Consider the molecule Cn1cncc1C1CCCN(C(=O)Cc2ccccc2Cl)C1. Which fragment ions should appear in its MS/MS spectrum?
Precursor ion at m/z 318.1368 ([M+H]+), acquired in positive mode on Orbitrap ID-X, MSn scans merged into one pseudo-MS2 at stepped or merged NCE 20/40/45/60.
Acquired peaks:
mz|Int.|assignment
56.0495|0.02|C3H6N+
70.0651|0.14|C4H8N+
83.0604|0.03|C4H7N2+
84.0807|0.10|C5H10N+
95.0604|0.05|C5H7N2+
96.0682|0.02|C5H8N2+
97.0760|0.11|C5H9N2+
108.0808|0.02|C7H10N+
109.0760|0.07|C6H9N2+
123.0917|0.02|C7H11N2+
125.0153|0.28|C7H6Cl+
135.0918|0.02|C8H11N2+
137.1075|0.04|C8H13N2+
149.1074|0.06|C9H13N2+
166.1341|0.13|C9H16N3+
318.1371|1.00|C17H21ClN3O+
